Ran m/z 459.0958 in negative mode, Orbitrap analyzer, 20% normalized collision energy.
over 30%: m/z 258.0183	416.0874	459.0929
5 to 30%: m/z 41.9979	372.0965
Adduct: [M-H]-
Candidate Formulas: C18H19F3N4O5S (+0.5 ppm), C22H24Cl2F2O4 (+2.4 ppm), C18H17ClN8O5 (+4.4 ppm); 195 CHNOPSFCl formulas within 5 ppm
Formula: C18H19F3N4O5S
Precursor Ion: C18H18F3N4O5S-
Fragments: 41.9979 CNO-
Rdbe: 10
Smiles: FC(F)(F)Oc1ccc(-c2nc(C)c(C(=O)NC(CCCNC(N)=O)C(=O)O)s2)cc1
